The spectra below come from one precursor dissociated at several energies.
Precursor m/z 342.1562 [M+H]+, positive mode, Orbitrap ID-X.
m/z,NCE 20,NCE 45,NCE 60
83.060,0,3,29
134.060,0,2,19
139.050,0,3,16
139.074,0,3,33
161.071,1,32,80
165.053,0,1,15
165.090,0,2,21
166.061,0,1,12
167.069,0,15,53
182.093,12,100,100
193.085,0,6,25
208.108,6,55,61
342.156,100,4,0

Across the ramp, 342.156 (C17H20N5O3+) is the base peak at the low end and 182.093 (C8H12N3O2+) at the high end.
1. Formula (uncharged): C17H19N5O3
2. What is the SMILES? COc1cc(OC)nc(N2CCN(c3nc4ccccc4o3)CC2)n1
